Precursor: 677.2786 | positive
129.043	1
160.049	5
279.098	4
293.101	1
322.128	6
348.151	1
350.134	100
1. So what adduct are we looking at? [2M+Na]+
2. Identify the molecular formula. C15H17N7O2
3. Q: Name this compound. 1-(4-methoxyphenyl)-5-methyl-N-[(2-methyl-2H-1,2,3,4-tetrazol-5-yl)methyl]-1H-pyrazole-3-carboxamide
4. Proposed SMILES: COc1ccc(-n2nc(C(=O)NCc3nnn(C)n3)cc2C)cc1
5. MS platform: Bruker timsTOF Pro 2
6. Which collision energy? stepped 20/40/60 eV
7. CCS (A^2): 248.6
